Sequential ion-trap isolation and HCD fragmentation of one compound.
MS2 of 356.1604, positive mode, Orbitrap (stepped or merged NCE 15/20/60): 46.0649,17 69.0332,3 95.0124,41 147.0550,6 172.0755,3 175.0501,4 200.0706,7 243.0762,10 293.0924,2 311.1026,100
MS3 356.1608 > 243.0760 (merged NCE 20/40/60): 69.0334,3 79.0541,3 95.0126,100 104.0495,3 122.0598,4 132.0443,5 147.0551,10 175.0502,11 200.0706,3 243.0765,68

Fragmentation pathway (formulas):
C19H22N3O4+ -(C6H11NO)-> C13H11N2O3+
1. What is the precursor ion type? [M+NH4]+
2. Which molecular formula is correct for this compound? C19H18N2O4
3. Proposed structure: CN1C(=O)c2ccccc2Oc2ccc(C(=O)N3CCOCC3)cc21
